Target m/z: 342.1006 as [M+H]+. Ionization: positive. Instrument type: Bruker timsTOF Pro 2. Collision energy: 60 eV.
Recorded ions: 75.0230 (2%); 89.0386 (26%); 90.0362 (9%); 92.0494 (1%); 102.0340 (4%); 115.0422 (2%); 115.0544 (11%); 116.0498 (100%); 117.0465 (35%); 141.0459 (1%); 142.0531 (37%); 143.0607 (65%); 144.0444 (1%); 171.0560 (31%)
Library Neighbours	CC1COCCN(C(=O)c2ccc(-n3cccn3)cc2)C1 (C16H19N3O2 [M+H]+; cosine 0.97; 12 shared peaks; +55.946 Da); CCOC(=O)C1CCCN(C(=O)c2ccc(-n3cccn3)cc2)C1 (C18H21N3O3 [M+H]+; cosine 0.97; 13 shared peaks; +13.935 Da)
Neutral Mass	341.0931
Formula	C18H16ClN3O2
Precursor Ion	C18H17ClN3O2+
Fragments	171.0560 C10H7N2O+, 143.0607 C9H7N2+, 142.0531 C9H6N2+, 116.0498 C8H6N+, 102.0340 C7H4N+, 89.0386 C7H5+
Smiles	c1(C)cc(NC(=O)c2ccc(-n3cccn3)cc2)c(OC)cc1Cl
